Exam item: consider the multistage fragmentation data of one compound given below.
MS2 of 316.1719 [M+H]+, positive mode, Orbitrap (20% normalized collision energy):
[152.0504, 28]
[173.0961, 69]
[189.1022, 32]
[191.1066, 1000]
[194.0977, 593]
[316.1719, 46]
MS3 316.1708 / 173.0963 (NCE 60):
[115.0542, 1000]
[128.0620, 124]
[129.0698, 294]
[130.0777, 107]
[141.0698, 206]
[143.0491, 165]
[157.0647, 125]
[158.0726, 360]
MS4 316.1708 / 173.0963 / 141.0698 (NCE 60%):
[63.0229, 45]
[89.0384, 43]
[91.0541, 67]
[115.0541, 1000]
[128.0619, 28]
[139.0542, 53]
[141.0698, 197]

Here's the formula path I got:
C19H23FNO2+, minus C7H10FNO gives C12H13O+, minus CH4O gives C11H9+
Formula:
C19H22FNO2
Which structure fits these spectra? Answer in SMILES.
COc1ccc(CCCC(=O)Nc2cccc(F)c2C)c(C)c1
